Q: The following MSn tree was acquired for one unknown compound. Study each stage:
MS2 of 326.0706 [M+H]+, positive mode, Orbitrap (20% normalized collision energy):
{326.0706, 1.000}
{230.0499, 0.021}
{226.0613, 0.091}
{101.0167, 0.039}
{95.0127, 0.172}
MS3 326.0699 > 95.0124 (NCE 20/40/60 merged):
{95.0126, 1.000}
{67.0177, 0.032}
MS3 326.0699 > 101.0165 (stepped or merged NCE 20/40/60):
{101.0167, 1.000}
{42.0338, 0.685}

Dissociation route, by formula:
C15H12N5O2S+ -(C10H9N5S)-> C5H3O2+
Question: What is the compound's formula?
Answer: C15H11N5O2S
Question: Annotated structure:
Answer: Cc1nnc2sc(-c3ccc(NC(=O)c4ccco4)cc3)nn12
